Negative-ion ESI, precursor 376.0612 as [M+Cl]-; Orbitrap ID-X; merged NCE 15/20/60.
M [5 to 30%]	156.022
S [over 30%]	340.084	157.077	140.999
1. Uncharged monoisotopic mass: 341.0931
2. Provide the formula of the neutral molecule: C18H16ClN3O2
3. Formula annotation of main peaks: 340.084 C18H15ClN3O2-, 157.077 C10H9N2-, 156.022 C7H7ClNO-
4. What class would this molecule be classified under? Quinolines and derivatives
5. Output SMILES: COc1ccc(Cl)cc1NC(=O)Nc1cc(C)nc2ccccc12
